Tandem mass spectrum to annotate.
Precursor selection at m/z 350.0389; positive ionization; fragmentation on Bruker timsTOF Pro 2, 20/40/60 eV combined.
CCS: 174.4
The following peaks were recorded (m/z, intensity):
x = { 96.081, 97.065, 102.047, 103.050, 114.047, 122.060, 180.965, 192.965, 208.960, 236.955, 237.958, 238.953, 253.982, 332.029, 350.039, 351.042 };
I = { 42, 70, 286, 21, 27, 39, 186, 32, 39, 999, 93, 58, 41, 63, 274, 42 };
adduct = [M+H]+
neutral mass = 349.0314
precursor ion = C16H17BrNO3+
fragments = 236.955 C10H6BrO2+, 180.965 C8H6Br+, 102.047 C8H6+
formula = C16H16BrNO3
rdbe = 9
groups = amide; benzene ring; furan; aryl bromide
name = rac-5-bromo-N-[(2R,3S)-2-ethenyloxolan-3-yl]-3-methyl-1-benzofuran-2-carboxamide
smiles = C=CC1OCCC1NC(=O)c1oc2ccc(Br)cc2c1C
